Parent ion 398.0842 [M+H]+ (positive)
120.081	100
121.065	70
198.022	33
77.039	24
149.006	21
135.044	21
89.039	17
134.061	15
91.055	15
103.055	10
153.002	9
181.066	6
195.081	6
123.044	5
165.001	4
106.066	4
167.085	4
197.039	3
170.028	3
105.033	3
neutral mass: 397.0766
formula: C16H19N3O5S2
fragments: 198.022 C8H8NO3S+; 149.006 C8H5OS+; 134.061 C8H8NO+; 121.065 C8H9O+; 120.081 C8H10N+; 91.055 C7H7+; 89.039 C7H5+; 77.039 C6H5+
smiles: c1(C(=O)NCc2ccc(S(N)(=O)=O)c(C)c2)ccc(S(N)(=O)=O)c(C)c1
instrument: Bruker timsTOF Pro 2
collision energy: 60 eV
ccs: 204.1
